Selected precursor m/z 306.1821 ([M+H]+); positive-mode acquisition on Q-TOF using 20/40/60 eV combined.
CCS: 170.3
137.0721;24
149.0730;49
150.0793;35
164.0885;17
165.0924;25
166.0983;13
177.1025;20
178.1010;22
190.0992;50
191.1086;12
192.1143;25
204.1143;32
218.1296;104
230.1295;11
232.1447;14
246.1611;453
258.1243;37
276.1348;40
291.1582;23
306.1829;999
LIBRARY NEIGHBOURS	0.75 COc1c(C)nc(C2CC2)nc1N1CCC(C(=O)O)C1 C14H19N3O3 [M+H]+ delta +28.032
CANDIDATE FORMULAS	C16H23N3O3 (+2.9 ppm), C14H20FN7 (-5.2 ppm), C11H23F4N3O2 (+7.2 ppm), C16H26ClF2N (+8.6 ppm); 16 CHNOPSFCl formulas within 10 ppm
FORMULA	C16H23N3O3
GROUPS	carboxylic acid, methoxy, piperidine, pyrimidine
SMILES	COc1c(C)nc(C2CC2)nc1N1CCCC(C)(C(=O)O)C1
NAME	1-(2-cyclopropyl-5-methoxy-6-methylpyrimidin-4-yl)-3-methylpiperidine-3-carboxylic acid
